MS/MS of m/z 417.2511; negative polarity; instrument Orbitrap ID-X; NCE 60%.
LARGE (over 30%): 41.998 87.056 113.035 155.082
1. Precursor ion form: [M-H]-
2. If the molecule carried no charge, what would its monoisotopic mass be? 418.2580
3. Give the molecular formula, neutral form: C22H34N4O4
4. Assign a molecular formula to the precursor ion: C22H33N4O4-
5. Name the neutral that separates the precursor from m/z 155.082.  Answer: C15H22N2O2
6. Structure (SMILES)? CC=CC=CC=CC(=O)N(C)C(C(=O)NC(C)C(=O)N1CCCC1C(N)=O)C(C)C
